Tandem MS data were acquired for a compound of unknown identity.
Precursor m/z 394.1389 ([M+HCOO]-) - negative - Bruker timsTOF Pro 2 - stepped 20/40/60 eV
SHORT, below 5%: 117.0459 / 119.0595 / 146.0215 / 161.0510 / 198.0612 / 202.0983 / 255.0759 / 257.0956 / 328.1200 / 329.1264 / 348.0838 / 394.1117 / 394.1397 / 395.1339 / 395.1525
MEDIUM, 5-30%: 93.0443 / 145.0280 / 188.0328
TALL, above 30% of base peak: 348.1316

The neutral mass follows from [M+HCOO]- as 394.1389 - 44.9982 = 349.1407 Da.
Elemental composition C18H18F3N3O (+1.4 ppm, RDBE 10), picked from 63 formulas within 10 ppm.
MS2 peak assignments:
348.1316 C18H17F3N3O-, loss of formic acid from the adduct (CH2O2)
202.0983 C11H12N3O-, loss of C8H7F3O2
188.0328 C8H5F3NO-, loss of C11H14N2O2
145.0280 C7H4F3-, loss of C12H15N3O3
119.0595 C7H7N2-, loss of C12H12F3NO3
93.0443 C5H5N2-, loss of C14H14F3NO3
Fragment-to-structure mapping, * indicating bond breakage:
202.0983 *C(=O)N1CCC(Nc2cccnc2)CC1
188.0328 *N(*)C(=O)c1ccc(C(F)(F)F)cc1
145.0280 *c1ccc(C(F)(F)F)cc1
93.0443 *Nc1cccnc1
Identification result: N-{1-[4-(trifluoromethyl)benzoyl]piperidin-4-yl}pyridin-3-amine (C18H18F3N3O) with SMILES C(F)(F)(F)c1ccc(C(=O)N2CCC(Nc3cccnc3)CC2)cc1.
